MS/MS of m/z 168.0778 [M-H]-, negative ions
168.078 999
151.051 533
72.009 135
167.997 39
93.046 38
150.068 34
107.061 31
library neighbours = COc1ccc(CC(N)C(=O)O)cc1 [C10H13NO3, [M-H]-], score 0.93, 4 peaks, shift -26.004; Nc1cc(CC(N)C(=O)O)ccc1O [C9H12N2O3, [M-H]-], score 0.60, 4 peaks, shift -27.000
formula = C7H11N3O2
instrument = Orbitrap ID-X
collision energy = NCE 20
